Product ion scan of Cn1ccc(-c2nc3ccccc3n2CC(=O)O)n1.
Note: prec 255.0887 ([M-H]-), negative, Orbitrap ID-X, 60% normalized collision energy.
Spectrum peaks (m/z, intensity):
mz: 65.0140; 81.0452; 92.0505; 102.0344; 117.0453; 142.0404; 167.0605; 168.0561; 195.0668; 197.0823
int: 44; 16; 5; 21; 13; 100; 9; 7; 7; 6
ion: C3HN2-; C4H5N2-; -; C7H4N-; C7H5N2-; -; -; C10H6N3-; C11H7N4-; C11H9N4-
